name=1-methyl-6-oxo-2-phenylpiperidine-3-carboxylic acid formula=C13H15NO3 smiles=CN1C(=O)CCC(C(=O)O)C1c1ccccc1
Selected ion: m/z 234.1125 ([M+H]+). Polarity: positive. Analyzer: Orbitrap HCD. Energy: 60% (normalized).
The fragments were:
strong (>30%): 58.028 [C2H4NO+] 91.054 [C7H7+] 115.054 [C9H7+] 117.070 [C9H9+] 129.069 [C10H9+] 143.049 [C10H7O+]
medium (5-30%): 55.018 [C3H3O+] 105.033 120.080 [C8H10N+] 128.062 [C10H8+] 131.085 [C10H11+] 145.064 [C10H9O+] 157.064 [C11H9O+]
weak (<5%): 42.034 [C2H4N+] 58.065 [C3H8N+] 95.049 [C6H7O+] 116.062 [C9H8+] 133.065 [C9H9O+] 160.112 [C11H14N+]
